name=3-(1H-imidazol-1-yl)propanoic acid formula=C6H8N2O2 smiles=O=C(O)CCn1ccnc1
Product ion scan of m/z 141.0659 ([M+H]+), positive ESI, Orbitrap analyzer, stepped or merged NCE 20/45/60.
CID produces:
(141.066; 100);(69.044; 55);(73.028; 10);(45.033; 6);(81.044; 5);(42.034; 5);(43.018; 3)
